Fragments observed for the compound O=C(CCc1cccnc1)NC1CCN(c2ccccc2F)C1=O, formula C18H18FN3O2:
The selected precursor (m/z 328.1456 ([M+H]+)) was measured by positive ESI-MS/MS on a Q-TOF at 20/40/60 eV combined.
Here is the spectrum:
|Peak m/z|height %|
|---|---|
|77.039|10|
|78.034|7|
|79.055|4|
|80.051|2|
|92.050|6|
|93.057|4|
|106.066|42|
|122.041|8|
|124.056|91|
|133.077|4|
|134.061|59|
|150.072|4|
|177.083|3|
|178.067|10|
|195.093|24|
|310.135|4|
|328.146|100|
